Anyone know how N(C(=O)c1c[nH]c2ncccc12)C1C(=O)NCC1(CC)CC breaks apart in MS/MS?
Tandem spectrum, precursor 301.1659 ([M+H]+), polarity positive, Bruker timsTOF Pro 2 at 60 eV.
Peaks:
mz <- c(145.040, 117.045, 119.061, 118.053, 90.034, 147.056, 186.067, 200.083, 92.050, 144.057)
abundance <- c(100, 67, 44, 38, 19, 7, 7, 7, 6, 5)
